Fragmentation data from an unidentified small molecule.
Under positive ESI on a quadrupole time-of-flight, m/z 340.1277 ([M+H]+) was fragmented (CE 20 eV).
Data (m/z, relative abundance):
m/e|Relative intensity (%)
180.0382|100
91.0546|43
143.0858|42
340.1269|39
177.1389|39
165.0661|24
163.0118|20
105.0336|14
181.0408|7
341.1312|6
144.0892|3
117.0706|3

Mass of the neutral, [M+H]+ basis: 340.1277 - 1.0073 = 339.1204 Da
64 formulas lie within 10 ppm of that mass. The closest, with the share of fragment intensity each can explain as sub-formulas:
C12H18N7O3P -1.3 ppm, 98%
C13H18ClN7O2 -1.8 ppm, 98%
C16H16F3N3O2 +2.8 ppm, 98%
C18H17N3O4 -4.4 ppm, 91%
C14H21N5OS2 +4.9 ppm, 96%
Peak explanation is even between C16H16F3N3O2 and C12H18N7O3P. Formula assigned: C16H16F3N3O2 (+2.8 ppm, RDBE 9).
Main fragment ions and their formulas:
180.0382 C5H5F3N3O+, loss of C11H12O
163.0118 C5H2F3N2O+, loss of C11H15NO
143.0858 C11H11+, loss of C5H6F3N3O2
91.0546 C7H7+, loss of C9H10F3N3O2
Product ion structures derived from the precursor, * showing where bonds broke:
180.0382 *NC(=O)c1nc[nH]c1C(F)(F)F
163.0118 *C(=O)c1nc[nH]c1C(F)(F)F
143.0858 *CC1(c2ccccc2)CC(*)C1
Compound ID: N-[(1r,3r)-3-(hydroxymethyl)-3-phenylcyclobutyl]-5-(trifluoromethyl)-1H-imidazole-4-carboxamide; molecular formula C16H16F3N3O2; SMILES O=C(NC1CC(CO)(c2ccccc2)C1)c1nc[nH]c1C(F)(F)F
